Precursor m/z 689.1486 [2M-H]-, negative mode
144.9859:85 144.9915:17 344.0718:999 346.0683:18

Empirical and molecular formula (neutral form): C15H17ClFNO5
What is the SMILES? C(=O)(O)CN(C(=O)COc1ccc(F)c(Cl)c1)C1CCOCC1
MS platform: Bruker timsTOF Pro 2
Which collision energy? 20 eV
Collision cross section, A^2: 255.3
